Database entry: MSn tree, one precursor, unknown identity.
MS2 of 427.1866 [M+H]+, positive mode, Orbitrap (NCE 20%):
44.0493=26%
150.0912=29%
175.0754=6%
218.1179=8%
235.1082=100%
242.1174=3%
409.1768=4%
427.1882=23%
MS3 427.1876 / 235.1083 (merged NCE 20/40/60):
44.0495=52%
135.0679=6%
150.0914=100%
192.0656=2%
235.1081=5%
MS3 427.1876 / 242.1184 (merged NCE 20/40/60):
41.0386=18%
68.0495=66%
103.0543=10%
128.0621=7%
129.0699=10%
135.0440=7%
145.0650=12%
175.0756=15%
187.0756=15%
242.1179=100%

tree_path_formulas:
C23H27N2O6+, minus C11H12O3 gives C12H15N2O3+
C23H27N2O6+, minus C8H11NO4 gives C15H16NO2+
Q: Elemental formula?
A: C23H26N2O6
Q: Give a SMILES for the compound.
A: COc1ccc(N2CC(CN3CCC(O)(c4ccc5c(c4)OCO5)CC3)OC2=O)cc1
Q: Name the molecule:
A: Panamesine
